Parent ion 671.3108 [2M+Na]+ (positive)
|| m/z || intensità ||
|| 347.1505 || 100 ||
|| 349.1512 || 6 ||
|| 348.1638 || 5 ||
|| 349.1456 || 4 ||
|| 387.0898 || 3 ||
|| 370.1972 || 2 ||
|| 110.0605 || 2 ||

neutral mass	324.1620
formula	C15H24N4O2S
groups	primary amine, sulfonamide, pyrrolidine, pyrazole
smiles	Cn1cc(S(=O)(=O)N2CC3CCC3(N)C2)c(C2CCCC2)n1
instrument	Bruker timsTOF Pro 2
collision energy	stepped 20/40/60 eV
ccs	263.4
